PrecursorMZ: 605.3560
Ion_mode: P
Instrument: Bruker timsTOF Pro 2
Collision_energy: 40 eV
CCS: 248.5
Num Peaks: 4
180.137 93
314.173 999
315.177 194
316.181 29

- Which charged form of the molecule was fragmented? [2M+Na]+
- Assigned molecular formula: C17H25NO3
- formula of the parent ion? C34H50N2NaO6+
- Fragment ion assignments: 314.173 C17H25NNaO3+; 180.137 C9H19NNaO+
- Name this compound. N-(cyclohexylmethyl)-N-(2-hydroxyethyl)-2-(2-hydroxyphenyl)acetamide
- What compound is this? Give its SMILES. O=C(Cc1ccccc1O)N(CCO)CC1CCCCC1
